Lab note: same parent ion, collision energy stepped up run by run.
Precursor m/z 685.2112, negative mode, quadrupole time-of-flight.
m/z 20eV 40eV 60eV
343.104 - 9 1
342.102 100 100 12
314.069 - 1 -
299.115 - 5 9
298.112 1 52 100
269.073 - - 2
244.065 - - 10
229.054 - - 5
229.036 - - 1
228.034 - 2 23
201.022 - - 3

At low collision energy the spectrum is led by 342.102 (C15H20NO6S-); at high energy, 298.112 (C14H20NO4S-) takes over.
ADDUCT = [2M-H]-
FRAGMENTS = 342.102 C15H20NO6S-; 298.112 C14H20NO4S-; 228.034 C9H10NO4S-
FORMULA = C15H21NO6S
SMILES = CCOc1ccc(S(=O)(=O)N2CCC(C(=O)O)C2)cc1OCC
